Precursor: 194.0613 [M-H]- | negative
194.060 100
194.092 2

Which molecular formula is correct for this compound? C13H9NO. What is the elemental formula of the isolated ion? C13H8NO-. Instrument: Orbitrap ID-X. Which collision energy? NCE 20%.
